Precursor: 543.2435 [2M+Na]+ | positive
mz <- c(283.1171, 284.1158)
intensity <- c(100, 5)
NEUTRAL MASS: 260.1273
FORMULA: C13H16N4O2
FRAGMENTS: 283.1171 C13H16N4NaO2+
RDBE: 8
INSTRUMENT: Bruker timsTOF Pro 2
COLLISION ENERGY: 20 eV
CCS: 239.6
